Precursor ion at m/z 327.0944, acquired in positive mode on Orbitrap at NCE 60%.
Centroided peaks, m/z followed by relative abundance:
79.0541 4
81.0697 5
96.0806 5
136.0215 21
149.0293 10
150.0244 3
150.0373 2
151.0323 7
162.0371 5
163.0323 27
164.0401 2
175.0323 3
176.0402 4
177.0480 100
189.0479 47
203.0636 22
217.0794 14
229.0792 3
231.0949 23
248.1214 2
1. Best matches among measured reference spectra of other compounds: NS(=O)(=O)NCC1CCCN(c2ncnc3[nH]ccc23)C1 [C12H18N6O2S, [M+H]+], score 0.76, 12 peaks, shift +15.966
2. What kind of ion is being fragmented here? [M+H]+
3. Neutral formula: C13H18N4O2S2
4. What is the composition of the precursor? C13H19N4O2S2+
5. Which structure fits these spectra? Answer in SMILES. n1c(N2CCCC(CNS(N)(=O)=O)C2)sc2ccccc12
